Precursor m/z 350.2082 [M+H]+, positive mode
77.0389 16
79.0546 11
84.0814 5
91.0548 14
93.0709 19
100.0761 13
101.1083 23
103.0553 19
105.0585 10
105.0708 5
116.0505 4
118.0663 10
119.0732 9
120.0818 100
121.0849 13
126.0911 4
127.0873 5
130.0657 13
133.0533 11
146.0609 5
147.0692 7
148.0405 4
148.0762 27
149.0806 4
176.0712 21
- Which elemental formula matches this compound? C18H27N3O4
- Top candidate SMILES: CCCc1c(C(=O)N2CCCN(C(C)=O)CC2)[nH]c(C)c1C(=O)OC
- Which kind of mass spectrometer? Bruker timsTOF Pro 2
- Collision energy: 60 eV
- Collision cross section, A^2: 183.4
